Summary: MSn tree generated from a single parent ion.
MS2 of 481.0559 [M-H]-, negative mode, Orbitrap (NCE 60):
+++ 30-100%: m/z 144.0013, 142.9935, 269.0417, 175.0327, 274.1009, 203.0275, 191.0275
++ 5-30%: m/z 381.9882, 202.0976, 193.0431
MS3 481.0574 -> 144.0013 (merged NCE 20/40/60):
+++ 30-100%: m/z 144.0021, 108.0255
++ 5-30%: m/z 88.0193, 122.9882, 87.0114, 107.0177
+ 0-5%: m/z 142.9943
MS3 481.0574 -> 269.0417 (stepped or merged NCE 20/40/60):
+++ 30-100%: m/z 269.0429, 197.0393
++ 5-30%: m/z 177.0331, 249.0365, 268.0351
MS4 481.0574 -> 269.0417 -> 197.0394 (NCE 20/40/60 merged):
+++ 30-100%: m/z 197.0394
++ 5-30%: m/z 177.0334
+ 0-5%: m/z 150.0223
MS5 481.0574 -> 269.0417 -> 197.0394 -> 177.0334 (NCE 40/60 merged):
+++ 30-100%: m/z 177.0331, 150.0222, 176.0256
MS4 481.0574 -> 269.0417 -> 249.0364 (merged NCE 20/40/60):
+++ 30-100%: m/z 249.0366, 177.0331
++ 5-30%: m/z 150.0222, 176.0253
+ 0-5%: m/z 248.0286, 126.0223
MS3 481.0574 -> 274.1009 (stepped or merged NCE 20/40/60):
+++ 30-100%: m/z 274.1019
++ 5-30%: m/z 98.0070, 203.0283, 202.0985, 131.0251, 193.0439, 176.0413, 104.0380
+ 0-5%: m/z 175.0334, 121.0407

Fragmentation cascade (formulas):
C20H19ClFN4O3S2- -(C14H15N3O3S2)-> C6H4ClFN-
{"formula": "C20H20ClFN4O3S2", "smiles": "Cc1csc(-c2cc(S(=O)(=O)Nc3cc(F)ccc3Cl)cn2CC(=O)N2CCCC2)n1"}
